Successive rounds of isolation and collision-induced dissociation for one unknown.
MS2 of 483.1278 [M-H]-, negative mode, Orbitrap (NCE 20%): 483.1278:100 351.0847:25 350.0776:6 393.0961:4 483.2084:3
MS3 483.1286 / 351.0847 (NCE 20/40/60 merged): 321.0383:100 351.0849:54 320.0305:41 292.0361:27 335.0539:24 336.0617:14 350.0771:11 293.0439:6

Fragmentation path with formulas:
C25H23O10-, minus C5H8O4 gives C20H15O6-
Formula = C25H24O10
Class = Organooxygen compounds / Carbohydrates and carbohydrate conjugates
Smiles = COc1c(-c2ccc(O)cc2)cc(OC)c2c1oc1cc(O)c(OC3OC(CO)C(O)C3O)cc12
